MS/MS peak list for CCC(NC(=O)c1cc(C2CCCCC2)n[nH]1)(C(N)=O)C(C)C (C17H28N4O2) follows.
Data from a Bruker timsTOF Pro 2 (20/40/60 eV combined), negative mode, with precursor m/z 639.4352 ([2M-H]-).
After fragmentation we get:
Large [30-100%]: 319.212. Medium [5-30%]: 301.204, 174.102.
